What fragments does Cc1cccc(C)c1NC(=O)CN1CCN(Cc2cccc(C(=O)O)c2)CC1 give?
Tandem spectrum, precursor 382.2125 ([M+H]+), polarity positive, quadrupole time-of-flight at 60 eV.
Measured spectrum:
moz: 70.0658 | y: 2 | id: C4H8N+
moz: 77.0396 | y: 5 | id: C6H5+
moz: 79.0551 | y: 3 | id: C6H7+
moz: 83.0614 | y: 3 | id: C4H7N2+
moz: 97.0768 | y: 7 | id: C5H9N2+
moz: 98.0847 | y: 6 | id: C5H10N2+
moz: 99.0920 | y: 3 | id: C5H11N2+
moz: 107.0497 | y: 6 | id: C7H7O+
moz: 135.0448 | y: 100 | id: C8H7O2+
moz: 190.0867 | y: 4 | id: C11H12NO2+
Collision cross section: 189.9
